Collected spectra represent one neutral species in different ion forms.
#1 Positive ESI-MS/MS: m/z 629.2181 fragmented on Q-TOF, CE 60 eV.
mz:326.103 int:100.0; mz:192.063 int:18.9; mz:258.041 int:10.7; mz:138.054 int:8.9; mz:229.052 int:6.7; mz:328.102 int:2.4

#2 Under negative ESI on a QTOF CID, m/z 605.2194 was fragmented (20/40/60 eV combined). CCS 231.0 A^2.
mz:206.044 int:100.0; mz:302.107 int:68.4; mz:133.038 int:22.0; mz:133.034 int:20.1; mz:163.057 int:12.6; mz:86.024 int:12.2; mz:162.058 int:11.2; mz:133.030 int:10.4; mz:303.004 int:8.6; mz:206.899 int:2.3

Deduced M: 303.1144 from 629.2181 as [2M+Na]+; 303.1133 from 605.2194 as [2M-H]-.
Question: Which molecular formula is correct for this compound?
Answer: C13H21NO5S
Question: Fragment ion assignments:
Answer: from the [2M-H]- precursor, 302.107 C13H20NO5S-, 162.058 C6H12NO2S-, 133.034 C5H9O2S-, 133.030 C8H5O2-, 86.024 C3H4NO2-
Question: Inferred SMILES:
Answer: O=C(O)C1CCCN1C(=O)CCS(=O)(=O)C1CCCC1
